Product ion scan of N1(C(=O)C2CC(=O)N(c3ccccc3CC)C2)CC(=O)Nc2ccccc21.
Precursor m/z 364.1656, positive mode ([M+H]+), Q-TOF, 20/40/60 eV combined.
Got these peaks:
strong (>30%): 134.0971 119.0734
medium (5-30%): 364.1665 118.0658
weak (<5%): 231.0770 216.1024
CCS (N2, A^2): 186.8
